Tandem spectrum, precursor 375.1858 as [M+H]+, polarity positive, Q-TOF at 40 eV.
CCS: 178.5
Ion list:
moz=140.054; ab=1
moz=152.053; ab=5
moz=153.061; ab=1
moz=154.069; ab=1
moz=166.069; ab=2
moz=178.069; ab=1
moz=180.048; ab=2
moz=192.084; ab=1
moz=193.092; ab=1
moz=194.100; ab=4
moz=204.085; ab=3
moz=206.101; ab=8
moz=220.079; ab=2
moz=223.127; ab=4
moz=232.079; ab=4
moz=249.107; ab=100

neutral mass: 374.1776
precursor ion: C19H27N4O2S+
fragments: 249.107 C13H17N2OS+; 232.079 C13H14NOS+; 206.101 C12H16NS+; 194.100 C11H16NS+; 152.053 C8H10NS+
formula: C19H26N4O2S
groups: urea, piperidine, thiazole
smiles: Cc1cc(CCNC(=O)N2CCCC(c3nc4c(s3)CCCC4)C2)on1
